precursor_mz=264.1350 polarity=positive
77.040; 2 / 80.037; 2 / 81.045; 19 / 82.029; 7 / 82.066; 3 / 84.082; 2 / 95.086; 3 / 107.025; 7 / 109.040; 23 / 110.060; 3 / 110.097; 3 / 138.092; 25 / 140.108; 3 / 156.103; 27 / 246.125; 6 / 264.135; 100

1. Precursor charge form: [M+H]+
2. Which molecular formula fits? C13H17N3O3
3. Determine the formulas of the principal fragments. 156.103 C8H14NO2+, 138.092 C8H12NO+, 109.040 C5H5N2O+, 107.025 C5H3N2O+, 81.045 C4H5N2+
4. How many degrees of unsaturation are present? 7
5. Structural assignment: O=C(O)CCC1CCCCN1C(=O)c1ccnnc1
6. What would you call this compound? 3-[1-(pyridazine-4-carbonyl)piperidin-2-yl]propanoic acid
7. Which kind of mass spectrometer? Bruker timsTOF Pro 2
8. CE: 20/40/60 eV combined
9. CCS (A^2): 159.8
